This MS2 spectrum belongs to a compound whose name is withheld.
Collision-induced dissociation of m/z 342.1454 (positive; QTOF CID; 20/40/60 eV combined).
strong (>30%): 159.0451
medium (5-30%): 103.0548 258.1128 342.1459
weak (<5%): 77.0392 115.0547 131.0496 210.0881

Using [M+H]+, the arithmetic 342.1454 - 1.0073 gives 341.1381 Da for M.
Searched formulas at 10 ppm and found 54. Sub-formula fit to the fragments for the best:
C11H19N9O2S -0.3 ppm, 100%
C18H19N3O4 +1.7 ppm, 100%
C13H20ClN7O2 +4.2 ppm, 100%
Result: C18H19N3O4 (+1.7 ppm, RDBE 11). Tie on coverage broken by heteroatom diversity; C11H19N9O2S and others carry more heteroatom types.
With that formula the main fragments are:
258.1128 C15H16NO3+, loss of C3H4N2O
210.0881 C9H12N3O3+, loss of C9H8O
159.0451 C10H7O2+, loss of C8H13N3O2
103.0548 C8H7+, loss of C10H13N3O4
77.0392 C6H5+, loss of C12H15N3O4; phenyl
Identified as 5-[(2R,4R)-4-methoxy-1-(3-methyl-1-benzofuran-2-carbonyl)pyrrolidin-2-yl]-3-methyl-1,2,4-oxadiazole (C18H19N3O4); SMILES: C1C(OC)CN(C(=O)c2oc3ccccc3c2C)C1c1nc(C)no1
